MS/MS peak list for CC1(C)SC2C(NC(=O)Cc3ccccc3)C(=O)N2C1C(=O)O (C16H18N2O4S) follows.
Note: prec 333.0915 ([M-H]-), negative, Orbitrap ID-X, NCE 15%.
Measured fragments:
dominant [over 30%]:
192.0479
intermediate [5 to 30%]:
74.0064 [C2H4NS-] 171.0589
minor [up to 5%]:
289.1007 [C15H17N2O2S-]
